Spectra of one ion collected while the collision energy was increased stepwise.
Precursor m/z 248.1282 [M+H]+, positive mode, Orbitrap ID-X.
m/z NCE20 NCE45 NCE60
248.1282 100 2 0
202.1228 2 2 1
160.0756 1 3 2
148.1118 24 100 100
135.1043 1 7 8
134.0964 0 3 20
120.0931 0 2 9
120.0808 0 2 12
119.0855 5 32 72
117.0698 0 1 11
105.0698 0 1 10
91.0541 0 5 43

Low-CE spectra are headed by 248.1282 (C14H18NO3+); high-CE spectra are headed by 148.1118 (C10H14N+).
Fragments: 148.1118 C10H14N+; 134.0964 C9H12N+; 120.0808 C8H10N+; 119.0855 C9H11+; 117.0698 C9H9+
Formula: C14H17NO3
Smiles: Cc1cc(C)c(N2CC(C(=O)O)CC2=O)c(C)c1
